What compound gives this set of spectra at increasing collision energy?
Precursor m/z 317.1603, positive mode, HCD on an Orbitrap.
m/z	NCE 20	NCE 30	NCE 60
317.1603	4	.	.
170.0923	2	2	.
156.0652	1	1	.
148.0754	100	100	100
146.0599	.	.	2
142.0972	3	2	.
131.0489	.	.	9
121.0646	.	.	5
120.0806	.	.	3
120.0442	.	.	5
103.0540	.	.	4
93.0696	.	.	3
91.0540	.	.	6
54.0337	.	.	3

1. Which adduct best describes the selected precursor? [M+H]+
2. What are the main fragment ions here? 148.0754 C9H10NO+
3. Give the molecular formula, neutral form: C16H20N4O3
4. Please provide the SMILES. COCCn1cc(NC(=O)C2NCCOc3ccccc32)cn1
